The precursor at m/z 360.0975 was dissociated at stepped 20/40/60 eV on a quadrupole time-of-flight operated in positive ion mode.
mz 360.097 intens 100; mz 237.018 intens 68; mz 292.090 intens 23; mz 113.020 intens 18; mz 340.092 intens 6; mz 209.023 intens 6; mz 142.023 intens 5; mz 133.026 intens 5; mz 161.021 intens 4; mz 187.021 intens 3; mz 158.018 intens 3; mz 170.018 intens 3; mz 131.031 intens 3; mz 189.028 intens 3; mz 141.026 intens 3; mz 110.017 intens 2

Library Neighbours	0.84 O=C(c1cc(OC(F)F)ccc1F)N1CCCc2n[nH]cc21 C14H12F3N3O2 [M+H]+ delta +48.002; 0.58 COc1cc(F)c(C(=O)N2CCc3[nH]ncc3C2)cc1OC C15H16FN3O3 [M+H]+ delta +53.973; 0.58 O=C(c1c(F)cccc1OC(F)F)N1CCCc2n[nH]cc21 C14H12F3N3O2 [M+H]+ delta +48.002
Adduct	[M+H]+
Candidate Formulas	C10H11F2N9O4 (0.0 ppm), C15H13F4N3O3 (+2.6 ppm), C13H24ClFNO3PS (+4.2 ppm), C11H21NO10S (+4.5 ppm), C9H14F4N7O2P (+5.4 ppm); 109 CHNOPSFCl formulas within 10 ppm
Formula	C15H13F4N3O3
Smiles	O=C(c1cc(OC(F)F)cc(OC(F)F)c1)N1CCCc2n[nH]cc21
Name	4-[3,5-bis(difluoromethoxy)benzoyl]-2H,4H,5H,6H,7H-pyrazolo[4,3-b]pyridine
